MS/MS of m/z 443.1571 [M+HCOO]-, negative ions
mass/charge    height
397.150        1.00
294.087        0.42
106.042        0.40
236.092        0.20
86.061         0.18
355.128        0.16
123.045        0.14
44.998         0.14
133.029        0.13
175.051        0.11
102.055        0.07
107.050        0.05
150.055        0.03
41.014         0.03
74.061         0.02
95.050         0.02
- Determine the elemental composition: C20H22N4O5
- Assign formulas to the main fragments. 397.150 C20H21N4O5-; 294.087 C16H12N3O3-; 236.092 C12H14NO4-
- Known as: Camostat Mesilate
- Connectivity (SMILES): CN(C)C(=O)COC(=O)Cc1ccc(OC(=O)c2ccc(N=C(N)N)cc2)cc1
- Instrument: Orbitrap ID-X, MSn scans merged into one pseudo-MS2
- Collision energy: NCE 15/20/40/60 merged
